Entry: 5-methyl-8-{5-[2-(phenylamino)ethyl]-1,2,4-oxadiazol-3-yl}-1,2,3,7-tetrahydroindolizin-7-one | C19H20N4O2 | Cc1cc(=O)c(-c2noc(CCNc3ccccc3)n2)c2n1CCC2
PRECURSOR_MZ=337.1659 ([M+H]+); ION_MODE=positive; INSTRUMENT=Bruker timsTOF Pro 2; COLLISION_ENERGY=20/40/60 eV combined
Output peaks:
77.0387:0.045,
79.0545:0.040,
106.0658:0.394,
132.0806:0.035,
145.0756:0.054,
162.0660:0.156,
175.0869:1.000,
190.0976:0.873,
204.1132:0.136,
232.1077:0.710,
337.1657:0.808
